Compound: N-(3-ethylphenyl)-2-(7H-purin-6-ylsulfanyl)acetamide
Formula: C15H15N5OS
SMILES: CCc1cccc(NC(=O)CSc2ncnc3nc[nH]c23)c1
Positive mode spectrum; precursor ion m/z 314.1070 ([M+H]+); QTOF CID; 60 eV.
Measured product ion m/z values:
[
119.036|100 [C5H3N4+],
165.024|47 [C6H5N4S+],
138.013|21,
125.005|13,
121.051|12 [C5H5N4+],
92.025|10,
111.002|5,
94.040|5
]
CCS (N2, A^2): 175.3
